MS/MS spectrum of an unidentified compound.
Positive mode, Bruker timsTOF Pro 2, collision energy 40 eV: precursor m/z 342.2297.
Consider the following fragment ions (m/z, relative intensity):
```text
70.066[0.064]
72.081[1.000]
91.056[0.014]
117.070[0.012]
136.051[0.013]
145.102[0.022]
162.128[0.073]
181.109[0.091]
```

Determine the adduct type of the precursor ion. [M+H]+
Predicted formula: C19H27N5O
Can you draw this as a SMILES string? CN(C)CCn1ccc(NC(=O)N2CCC(Cc3ccccc3)C2)n1
